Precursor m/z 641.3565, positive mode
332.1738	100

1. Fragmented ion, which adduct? [2M+Na]+
2. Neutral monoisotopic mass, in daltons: 309.1841
3. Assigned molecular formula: C19H23N3O
4. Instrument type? Bruker timsTOF Pro 2
5. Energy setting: stepped 20/40/60 eV
6. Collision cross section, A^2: 253.0
